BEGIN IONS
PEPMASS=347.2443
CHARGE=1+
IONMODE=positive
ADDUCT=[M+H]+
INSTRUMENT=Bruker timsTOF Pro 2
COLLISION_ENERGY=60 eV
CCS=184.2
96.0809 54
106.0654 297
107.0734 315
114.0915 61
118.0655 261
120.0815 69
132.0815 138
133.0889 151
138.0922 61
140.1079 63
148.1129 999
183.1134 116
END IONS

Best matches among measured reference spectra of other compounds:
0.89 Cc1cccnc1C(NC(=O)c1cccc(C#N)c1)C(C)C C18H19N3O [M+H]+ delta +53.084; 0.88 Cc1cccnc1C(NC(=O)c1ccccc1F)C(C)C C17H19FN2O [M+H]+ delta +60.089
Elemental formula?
C19H30N4O2
Groups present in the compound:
tertiary amine, urea, pyridine, morpholine, pyrrolidine
Compound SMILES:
Cc1cccnc1C(NC(=O)NCC1CN2CCCC2CO1)C(C)C
